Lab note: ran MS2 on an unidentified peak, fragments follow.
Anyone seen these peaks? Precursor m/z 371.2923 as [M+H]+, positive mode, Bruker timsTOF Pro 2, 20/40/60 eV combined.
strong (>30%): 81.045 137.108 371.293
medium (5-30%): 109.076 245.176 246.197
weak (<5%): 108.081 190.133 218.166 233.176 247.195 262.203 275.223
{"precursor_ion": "C21H35N6+", "formula": "C21H34N6", "rdbe": "8", "smiles": "c1(CN(Cc2nccn2CC)C2CC23CCNCC3)cnn(CC(C)C)c1"}
